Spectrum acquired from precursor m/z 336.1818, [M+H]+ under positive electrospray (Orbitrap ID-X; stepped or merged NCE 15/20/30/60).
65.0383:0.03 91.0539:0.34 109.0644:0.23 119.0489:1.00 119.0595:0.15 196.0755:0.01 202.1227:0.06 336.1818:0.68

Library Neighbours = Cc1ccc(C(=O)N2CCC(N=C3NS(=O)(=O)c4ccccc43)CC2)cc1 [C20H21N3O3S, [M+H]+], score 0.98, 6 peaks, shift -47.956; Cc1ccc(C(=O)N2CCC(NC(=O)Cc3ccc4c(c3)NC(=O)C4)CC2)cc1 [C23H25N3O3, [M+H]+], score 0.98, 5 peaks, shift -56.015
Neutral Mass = 335.1746
Formula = C19H21N5O
Fragments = 202.1227 C13H16NO+; 119.0489 C8H7O+; 91.0539 C7H7+
Groups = amide; benzene ring; piperidine
Smiles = Cc1ccc(C(=O)N2CCC(Nc3ncnn4cccc34)CC2)cc1
